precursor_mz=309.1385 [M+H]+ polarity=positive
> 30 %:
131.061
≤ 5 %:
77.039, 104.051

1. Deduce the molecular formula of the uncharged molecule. C14H20N4O2S
2. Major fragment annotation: 131.061 C8H7N2+, 77.039 C6H5+
3. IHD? 7
4. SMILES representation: CCNS(=O)(=O)C1CCN(Cc2cccc3cn[nH]c23)C1
5. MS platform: Bruker timsTOF Pro 2
6. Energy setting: 40 eV
7. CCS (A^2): 166.8
